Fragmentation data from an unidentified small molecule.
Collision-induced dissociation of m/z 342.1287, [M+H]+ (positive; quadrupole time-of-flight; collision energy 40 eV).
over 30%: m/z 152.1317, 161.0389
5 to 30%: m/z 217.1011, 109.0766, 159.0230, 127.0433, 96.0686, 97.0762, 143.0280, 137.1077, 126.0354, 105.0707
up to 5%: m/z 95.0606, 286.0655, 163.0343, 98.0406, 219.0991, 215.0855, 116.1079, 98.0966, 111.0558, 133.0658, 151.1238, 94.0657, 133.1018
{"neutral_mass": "341.1209", "precursor_ion": "C15H21FN3O3S+", "fragments": "152.1317 C9H16N2+, 137.1077 C8H13N2+, 126.0354 C6H5FNO+, 109.0766 C6H9N2+, 97.0762 C5H9N2+, 96.0686 C5H8N2+, 95.0606 C5H7N2+", "formula": "C15H20FN3O3S", "rdbe": "7", "groups": "phenol; aniline nitrogen; sulfonamide; benzene ring; pyrazole; aryl fluoride", "smiles": "Cc1nn(CC(C)C)c(C)c1S(=O)(=O)Nc1c(O)cccc1F"}
